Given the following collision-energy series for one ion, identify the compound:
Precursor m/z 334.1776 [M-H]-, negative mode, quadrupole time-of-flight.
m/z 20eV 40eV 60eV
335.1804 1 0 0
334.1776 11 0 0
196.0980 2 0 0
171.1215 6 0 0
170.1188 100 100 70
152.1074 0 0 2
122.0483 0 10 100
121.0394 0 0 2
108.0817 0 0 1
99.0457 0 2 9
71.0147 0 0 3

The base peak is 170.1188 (C9H16NO2-) when the collision energy is low and 122.0483 (C6H6N2O-) when it is high.
Best-fit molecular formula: C17H25N3O4
SMILES: COc1ccc(NC(=O)NC(C)C2CC(C(=O)O)C2(C)C)c(C)n1
